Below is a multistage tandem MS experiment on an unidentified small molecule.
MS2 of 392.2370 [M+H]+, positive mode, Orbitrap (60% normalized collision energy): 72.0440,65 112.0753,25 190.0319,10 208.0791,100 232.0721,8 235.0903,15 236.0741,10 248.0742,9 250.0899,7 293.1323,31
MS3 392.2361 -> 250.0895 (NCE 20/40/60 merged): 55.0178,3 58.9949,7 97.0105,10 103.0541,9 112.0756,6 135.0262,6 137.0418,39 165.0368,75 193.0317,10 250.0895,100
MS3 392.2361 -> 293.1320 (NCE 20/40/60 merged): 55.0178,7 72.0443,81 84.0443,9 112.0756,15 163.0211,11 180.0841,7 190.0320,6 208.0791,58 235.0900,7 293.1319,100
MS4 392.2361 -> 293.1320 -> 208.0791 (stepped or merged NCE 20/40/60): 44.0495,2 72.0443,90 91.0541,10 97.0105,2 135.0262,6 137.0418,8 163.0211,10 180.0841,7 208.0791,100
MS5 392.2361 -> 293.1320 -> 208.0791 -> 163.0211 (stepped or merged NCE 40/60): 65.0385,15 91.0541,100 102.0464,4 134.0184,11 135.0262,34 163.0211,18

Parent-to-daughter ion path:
C21H34N3O2S+ -(C8H18N2)-> C13H16NO2S+
C21H34N3O2S+ -(C6H13N)-> C15H21N2O2S+ -(C4H7NO)-> C11H14NOS+ -(C2H7N)-> C9H7OS+
{"formula": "C21H33N3O2S", "name": "N2,N2-DIMETHYL-N5-[3-(4-METHYLPIPERIDIN-1-YL)PROPYL]-4,5,6,7-TETRAHYDRO-1-BENZOTHIOPHENE-2,5-DICARBOXAMIDE", "smiles": "C(CNC(=O)C1CCc2sc(C(=O)N(C)C)cc2C1)CN1CCC(C)CC1"}
